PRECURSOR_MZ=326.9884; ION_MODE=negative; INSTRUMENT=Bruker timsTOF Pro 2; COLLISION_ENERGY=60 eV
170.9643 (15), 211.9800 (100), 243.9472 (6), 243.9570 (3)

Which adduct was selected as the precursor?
[M-H]-
Molecular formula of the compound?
C12H10Cl2N4OS
What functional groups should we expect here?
lactam; thioether; benzene ring; aryl chloride
What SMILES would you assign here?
n1c(SC2CCNC2=O)n[nH]c1-c1cc(Cl)cc(Cl)c1
